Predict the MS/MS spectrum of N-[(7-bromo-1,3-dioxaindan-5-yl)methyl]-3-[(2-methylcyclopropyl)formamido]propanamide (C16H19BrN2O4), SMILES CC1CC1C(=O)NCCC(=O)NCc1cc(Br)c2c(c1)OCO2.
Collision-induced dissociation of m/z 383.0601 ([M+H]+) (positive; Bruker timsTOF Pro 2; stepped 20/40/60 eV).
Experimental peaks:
(77.0389, 2), (78.0466, 10), (83.0493, 52), (112.0757, 9), (154.0867, 77), (154.9495, 4), (182.9447, 3), (212.9551, 100), (301.0192, 4), (383.0600, 8)
Collision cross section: 188.8
